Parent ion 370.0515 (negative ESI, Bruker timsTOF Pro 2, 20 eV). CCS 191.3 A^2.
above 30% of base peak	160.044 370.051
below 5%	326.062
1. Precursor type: [M-H]-
2. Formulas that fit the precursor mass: C14H11F6NO4 (-1.2 ppm), C9H17F3NO9P (-1.4 ppm), C16H18ClNO5S (-1.7 ppm), C9H14F5N3O5S (+3.6 ppm); 149 CHNOPSFCl formulas within 10 ppm
3. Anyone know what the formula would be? C16H18ClNO5S
4. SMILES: C1CC(NC(=O)Cc2cc(Cl)c3c(c2)OCCO3)(C(=O)O)CCS1
5. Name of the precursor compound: 4-[2-(8-chloro-2,3-dihydro-1,4-benzodioxin-6-yl)acetamido]thiane-4-carboxylic acid
